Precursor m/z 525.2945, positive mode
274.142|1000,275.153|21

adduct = [2M+Na]+
neutral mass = 251.1521
formula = C14H21NO3
fragments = 274.142 C14H21NNaO3+
smiles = O=C(O)C1CC1C(=O)NC1CCCC(C2CC2)C1
instrument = Bruker timsTOF Pro 2
collision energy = 40 eV
ccs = 233.8
